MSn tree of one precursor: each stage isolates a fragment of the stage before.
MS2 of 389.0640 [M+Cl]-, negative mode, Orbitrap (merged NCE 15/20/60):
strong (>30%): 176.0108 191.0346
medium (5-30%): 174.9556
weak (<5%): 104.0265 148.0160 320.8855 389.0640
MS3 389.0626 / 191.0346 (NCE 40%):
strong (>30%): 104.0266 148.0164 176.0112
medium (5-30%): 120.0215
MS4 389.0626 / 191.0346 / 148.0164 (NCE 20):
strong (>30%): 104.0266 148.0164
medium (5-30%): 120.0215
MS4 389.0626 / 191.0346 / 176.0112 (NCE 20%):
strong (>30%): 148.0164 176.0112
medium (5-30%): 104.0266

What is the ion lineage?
C16H18ClO9-, minus C6H11ClO5 gives C10H7O4-, minus C2H3O gives C8H4O3-
C16H18ClO9-, minus C6H11ClO5 gives C10H7O4-, minus CH3 gives C9H4O4-
What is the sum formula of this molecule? C16H18O9. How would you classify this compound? Coumarin glycosides. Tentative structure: c1cc(=O)oc2cc(OC3OC(CO)C(O)C(O)C3O)c(OC)cc12. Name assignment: Scopolin.
